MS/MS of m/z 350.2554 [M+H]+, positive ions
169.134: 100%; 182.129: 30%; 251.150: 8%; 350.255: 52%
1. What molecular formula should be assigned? C18H31N5O2
2. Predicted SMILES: Cc1cc(CN2CCN(C(=O)NCCN3CCCC(C)C3)CC2)no1
3. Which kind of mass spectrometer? Bruker timsTOF Pro 2
4. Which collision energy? 20 eV
5. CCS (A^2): 187.2
